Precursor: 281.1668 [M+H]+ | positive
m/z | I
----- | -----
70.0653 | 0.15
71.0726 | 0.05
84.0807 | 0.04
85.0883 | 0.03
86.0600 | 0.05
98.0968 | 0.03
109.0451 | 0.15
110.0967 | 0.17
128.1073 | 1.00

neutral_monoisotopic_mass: 280.1587
Candidate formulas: C15H21FN2O2 (+2.9 ppm), C10H22ClFN6 (+6.0 ppm), C18H20N2O (+7.0 ppm), C12H25FN2O2S (-9.1 ppm); 13 CHNOPSFCl formulas within 10 ppm
Elemental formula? C15H21FN2O2
Ion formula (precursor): C15H22FN2O2+
Are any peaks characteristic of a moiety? 109.0451 = fluorobenzyl
Compound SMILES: CC1CN(CC(=O)NCc2ccccc2F)CC(C)O1
Which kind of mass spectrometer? Bruker timsTOF Pro 2
CE: 40 eV
Collision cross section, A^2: 169.5
